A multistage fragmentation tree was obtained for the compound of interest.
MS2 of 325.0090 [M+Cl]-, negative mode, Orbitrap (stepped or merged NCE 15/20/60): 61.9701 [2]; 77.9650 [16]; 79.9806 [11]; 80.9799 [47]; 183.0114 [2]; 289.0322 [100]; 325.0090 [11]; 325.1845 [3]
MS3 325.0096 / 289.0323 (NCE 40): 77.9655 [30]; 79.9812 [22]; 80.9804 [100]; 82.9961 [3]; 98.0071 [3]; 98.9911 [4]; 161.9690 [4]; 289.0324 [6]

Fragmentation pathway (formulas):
C10H14ClN2O4S2-, minus ClH gives C10H13N2O4S2-
Question: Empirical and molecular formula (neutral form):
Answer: C10H14N2O4S2
Question: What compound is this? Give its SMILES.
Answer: CC1(NC(=O)c2csc(S(N)(=O)=O)c2)CCOC1
